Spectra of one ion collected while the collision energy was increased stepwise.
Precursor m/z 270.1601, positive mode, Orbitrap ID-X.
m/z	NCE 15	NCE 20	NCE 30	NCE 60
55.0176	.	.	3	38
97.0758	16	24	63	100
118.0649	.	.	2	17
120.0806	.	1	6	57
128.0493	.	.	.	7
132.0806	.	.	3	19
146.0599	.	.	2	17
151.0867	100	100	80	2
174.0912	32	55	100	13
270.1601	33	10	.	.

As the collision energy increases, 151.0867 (C8H11N2O+) gives way to 97.0758 (C5H9N2+) as the dominant ion.
ADDUCT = [M+H]+
FRAGMENTS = 174.0912 C11H12NO+, 151.0867 C8H11N2O+, 146.0599 C9H8NO+, 132.0806 C9H10N+, 120.0806 C8H10N+, 118.0649 C8H8N+, 97.0758 C5H9N2+, 55.0176 C3H3O+
FORMULA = C16H19N3O
SMILES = Cc1cc(C)n(CCC(=O)N2CCc3ccccc32)n1
